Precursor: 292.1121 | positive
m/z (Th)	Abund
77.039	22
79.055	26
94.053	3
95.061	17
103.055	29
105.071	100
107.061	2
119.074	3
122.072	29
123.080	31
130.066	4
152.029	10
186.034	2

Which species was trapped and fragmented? [M+H]+
What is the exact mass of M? 291.1041
What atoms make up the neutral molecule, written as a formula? C14H17N3O2S
What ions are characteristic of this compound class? 77.039 = phenyl
Which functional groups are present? sulfonamide; benzene ring; pyrimidine
2D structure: CCc1ccccc1S(=O)(=O)NCc1nccc(C)n1
MS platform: Bruker timsTOF Pro 2
Energy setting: 40 eV
CCS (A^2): 166.0
